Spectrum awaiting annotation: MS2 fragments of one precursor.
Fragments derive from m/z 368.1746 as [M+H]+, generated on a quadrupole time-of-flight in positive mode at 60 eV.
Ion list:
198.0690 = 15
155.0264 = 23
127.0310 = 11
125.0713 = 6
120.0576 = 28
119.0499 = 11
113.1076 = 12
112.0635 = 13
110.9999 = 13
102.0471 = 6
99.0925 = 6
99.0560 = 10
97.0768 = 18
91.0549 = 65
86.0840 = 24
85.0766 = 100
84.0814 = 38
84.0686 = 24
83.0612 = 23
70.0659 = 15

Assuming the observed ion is [M+H]+, M is 368.1746 - 1.0073 = 367.1673 Da.
A 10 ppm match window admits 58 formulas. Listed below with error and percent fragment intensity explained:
C10H26N9O2PS +1.5 ppm, 100%
C18H26ClN3O3 +2.9 ppm, 100%
C17H26N3O4P +3.4 ppm, 100%
C11H20F3N9O2 -5.1 ppm, 100%
No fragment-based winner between C18H26ClN3O3 and C17H26N3O4P; C18H26ClN3O3 is assigned (+2.9 ppm, RDBE 7).
The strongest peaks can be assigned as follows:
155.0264 C8H8ClO+, loss of C10H19N3O2
97.0768 C5H9N2+, loss of C13H18ClNO3
91.0549 C7H7+, loss of C11H20ClN3O3
86.0840 C4H10N2+, loss of C14H17ClNO3
85.0766 C4H9N2+, loss of C14H18ClNO3
84.0814 C5H10N+, loss of C13H17ClN2O3
84.0686 C4H8N2+, loss of C14H19ClNO3
83.0612 C4H7N2+, loss of C14H20ClNO3
70.0659 C4H8N+, loss of C14H19ClN2O3
Which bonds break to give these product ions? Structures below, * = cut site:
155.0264 *CCOc1ccccc1Cl
97.0768 *CN1CCN(*)CC1
86.0840 *N1CCN(*)CC1
85.0766 *N1CCN(*)CC1
Result: 4-[2-(2-chlorophenoxy)ethyl]-N-[(3-methyloxetan-3-yl)methyl]piperazine-1-carboxamide | C18H26ClN3O3 | CC1(CNC(=O)N2CCN(CCOc3ccccc3Cl)CC2)COC1
